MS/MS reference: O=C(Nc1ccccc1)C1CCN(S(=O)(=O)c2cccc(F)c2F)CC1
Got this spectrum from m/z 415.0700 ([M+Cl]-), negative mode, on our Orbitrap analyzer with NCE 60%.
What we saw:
strong (>30%): 77.9650 113.0203 191.9927
medium (5-30%): 44.9978 128.0314 171.9871
